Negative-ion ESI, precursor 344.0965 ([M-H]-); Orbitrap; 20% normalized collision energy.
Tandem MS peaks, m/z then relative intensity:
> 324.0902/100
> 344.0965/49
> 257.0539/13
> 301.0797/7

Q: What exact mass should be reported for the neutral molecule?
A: 345.1037
Q: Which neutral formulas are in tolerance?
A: C16H13F2N5O2 (+0.1 ppm), C17H17FN3O2P (-1.3 ppm), C16H21F2NOS2 (+1.5 ppm), C20H21Cl2N (-3.8 ppm); 37 CHNOPSFCl formulas within 5 ppm
Q: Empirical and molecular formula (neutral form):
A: C16H13F2N5O2
Q: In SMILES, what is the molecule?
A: c1(Nc2cc(-n3ncc(C(=O)OC)c3C)ncn2)c(F)cccc1F
